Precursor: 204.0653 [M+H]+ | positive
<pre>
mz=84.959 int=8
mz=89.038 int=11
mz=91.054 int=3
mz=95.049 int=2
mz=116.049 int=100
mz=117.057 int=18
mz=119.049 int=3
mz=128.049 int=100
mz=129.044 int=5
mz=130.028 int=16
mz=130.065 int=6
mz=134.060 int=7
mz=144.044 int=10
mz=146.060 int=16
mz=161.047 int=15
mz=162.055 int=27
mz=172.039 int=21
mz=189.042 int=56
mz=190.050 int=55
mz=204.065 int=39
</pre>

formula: C11H9NO3
groups: carboxylic acid; methoxy; benzene ring; pyridine
smiles: COc1cc(C(=O)O)c2ccccc2n1
instrument: Orbitrap ID-X
collision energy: 45% (normalized)
